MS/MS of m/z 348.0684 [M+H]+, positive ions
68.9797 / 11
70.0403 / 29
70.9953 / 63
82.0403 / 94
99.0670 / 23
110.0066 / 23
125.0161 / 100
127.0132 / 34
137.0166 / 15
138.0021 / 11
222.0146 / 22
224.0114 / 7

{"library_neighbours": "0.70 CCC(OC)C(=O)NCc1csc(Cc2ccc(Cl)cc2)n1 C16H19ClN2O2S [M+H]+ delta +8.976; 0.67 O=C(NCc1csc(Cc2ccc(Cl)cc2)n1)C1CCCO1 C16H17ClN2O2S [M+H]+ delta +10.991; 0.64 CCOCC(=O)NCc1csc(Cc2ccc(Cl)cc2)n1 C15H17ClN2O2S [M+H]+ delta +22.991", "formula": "C15H14ClN5OS", "fragments": "125.0161 C5H5N2S+, 110.0066 C5H4NS+, 99.0670 C3H7N4+, 82.0403 C3H4N3+, 70.0403 C2H4N3+", "smiles": "O=C(Cc1csc(Cc2cccc(Cl)c2)n1)NCc1nnc[nH]1", "name": "2-{2-[(3-chlorophenyl)methyl]-1,3-thiazol-4-yl}-N-[(4H-1,2,4-triazol-3-yl)methyl]acetamide", "instrument": "Bruker timsTOF Pro 2", "collision_energy": "60 eV", "ccs": "183.7"}
